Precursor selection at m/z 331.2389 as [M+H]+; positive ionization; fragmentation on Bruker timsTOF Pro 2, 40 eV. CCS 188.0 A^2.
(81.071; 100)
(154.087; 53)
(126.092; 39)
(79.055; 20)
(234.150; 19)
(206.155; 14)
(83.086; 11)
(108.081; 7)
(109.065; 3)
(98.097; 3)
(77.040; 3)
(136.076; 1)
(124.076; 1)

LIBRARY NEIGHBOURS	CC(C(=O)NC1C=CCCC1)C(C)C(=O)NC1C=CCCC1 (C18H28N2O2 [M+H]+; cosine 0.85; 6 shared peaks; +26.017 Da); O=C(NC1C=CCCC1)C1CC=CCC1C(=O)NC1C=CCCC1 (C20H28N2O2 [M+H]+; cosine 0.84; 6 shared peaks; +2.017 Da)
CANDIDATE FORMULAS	C18H35O3P (-2.3 ppm), C20H30N2O2 (+2.7 ppm), C25H30 (-9.5 ppm); 13 CHNOPSFCl formulas within 10 ppm
FORMULA	C20H30N2O2
FRAGMENTS	234.150 C14H20NO2+, 206.155 C13H20NO+, 154.087 C8H12NO2+, 126.092 C7H12NO+, 108.081 C7H10N+, 83.086 C6H11+, 81.071 C6H9+, 79.055 C6H7+
GROUPS	amide
SMILES	O=C(NC1CC=CCC1)C1CCCCC1C(=O)NC1CC=CCC1
